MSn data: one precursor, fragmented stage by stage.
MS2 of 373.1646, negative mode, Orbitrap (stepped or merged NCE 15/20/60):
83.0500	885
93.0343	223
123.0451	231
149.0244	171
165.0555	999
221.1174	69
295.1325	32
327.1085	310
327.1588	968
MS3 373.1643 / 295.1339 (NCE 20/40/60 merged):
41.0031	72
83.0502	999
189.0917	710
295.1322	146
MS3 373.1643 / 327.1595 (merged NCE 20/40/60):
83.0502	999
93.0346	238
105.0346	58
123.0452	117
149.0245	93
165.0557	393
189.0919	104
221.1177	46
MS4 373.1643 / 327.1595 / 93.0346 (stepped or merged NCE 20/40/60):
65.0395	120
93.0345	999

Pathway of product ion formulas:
C21H25O6-, minus C2H6O3 gives C19H19O3-
C21H25O6-, minus CH2O2 gives C20H23O4-, minus C14H18O3 gives C6H5O-
Identify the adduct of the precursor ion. [M+HCOO]-. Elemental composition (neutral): C20H24O4. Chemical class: Diarylheptanoids / Linear diarylheptanoids. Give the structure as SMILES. COC(CCc1ccc(O)cc1)CC(=O)CCc1ccc(O)cc1. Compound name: 1,7-Bis(4-hydroxyphenyl)-5-methoxy-3-heptanone.
